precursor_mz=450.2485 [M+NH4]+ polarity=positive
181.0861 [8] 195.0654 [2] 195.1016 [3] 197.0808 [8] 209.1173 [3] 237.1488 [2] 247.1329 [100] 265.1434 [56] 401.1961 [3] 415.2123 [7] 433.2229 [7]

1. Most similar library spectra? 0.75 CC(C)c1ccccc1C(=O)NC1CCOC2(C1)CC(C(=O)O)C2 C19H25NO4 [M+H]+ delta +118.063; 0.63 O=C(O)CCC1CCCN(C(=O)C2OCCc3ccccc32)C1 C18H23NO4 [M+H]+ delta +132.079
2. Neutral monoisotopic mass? 432.2148
3. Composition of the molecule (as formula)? C24H32O7
4. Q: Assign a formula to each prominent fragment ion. 415.2123 C24H31O6+, 265.1434 C15H21O4+, 247.1329 C15H19O3+, 197.0808 C10H13O4+, 181.0861 C10H13O3+
5. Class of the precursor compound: Lignans, neolignans and related compounds > Furanoid lignans > Tetrahydrofuran lignans
6. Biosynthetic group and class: Shikimates and Phenylpropanoids > Lignans
7. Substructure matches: methoxy, benzene ring
8. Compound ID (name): (2R,3R,4R,5R)-3,4-dimethyl-2,5-bis(3,4,5-trimethoxyphenyl)oxolane
9. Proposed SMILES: COc1cc(C2OC(c3cc(OC)c(OC)c(OC)c3)C(C)C2C)cc(OC)c1OC
10. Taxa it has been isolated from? Virola surinamensis, Piper solmsianum and 2 more
11. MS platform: Orbitrap ID-X
12. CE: NCE 15%
